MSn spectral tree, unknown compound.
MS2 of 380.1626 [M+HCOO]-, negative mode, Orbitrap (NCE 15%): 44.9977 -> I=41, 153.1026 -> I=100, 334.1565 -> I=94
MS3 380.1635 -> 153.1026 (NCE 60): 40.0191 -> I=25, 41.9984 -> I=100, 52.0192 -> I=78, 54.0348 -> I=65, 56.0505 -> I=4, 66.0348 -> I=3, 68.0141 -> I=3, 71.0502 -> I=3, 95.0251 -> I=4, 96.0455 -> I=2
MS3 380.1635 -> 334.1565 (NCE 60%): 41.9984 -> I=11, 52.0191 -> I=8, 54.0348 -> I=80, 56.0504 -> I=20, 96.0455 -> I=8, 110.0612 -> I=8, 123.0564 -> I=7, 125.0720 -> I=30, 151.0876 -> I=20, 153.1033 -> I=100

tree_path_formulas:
C18H23FN3O5- -(C10H10FNO4)-> C8H13N2O-
C18H23FN3O5- -(CH2O2)-> C17H21FN3O3-
{"formula": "C17H22FN3O3", "smiles": "COc1ccc(CNC(=O)N2CCCC2C(=O)NC2CC2)cc1F"}
